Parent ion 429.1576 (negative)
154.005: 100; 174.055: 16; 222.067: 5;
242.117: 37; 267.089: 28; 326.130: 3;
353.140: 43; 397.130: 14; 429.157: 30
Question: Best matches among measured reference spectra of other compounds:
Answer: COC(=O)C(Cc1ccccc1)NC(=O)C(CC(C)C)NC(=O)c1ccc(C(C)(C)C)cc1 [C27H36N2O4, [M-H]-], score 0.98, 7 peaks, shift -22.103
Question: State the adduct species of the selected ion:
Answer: [M-H]-
Question: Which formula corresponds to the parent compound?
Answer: C23H27ClN2O4
Question: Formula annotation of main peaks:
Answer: 353.140 C21H22ClN2O-; 267.089 C13H16ClN2O2-; 154.005 C7H5ClNO-
Question: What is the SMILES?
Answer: COC(=O)C(Cc1ccccc1)NC(=O)C(CC(C)C)NC(=O)c1ccc(Cl)cc1
Question: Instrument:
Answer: Orbitrap ID-X
Question: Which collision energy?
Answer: NCE 20%
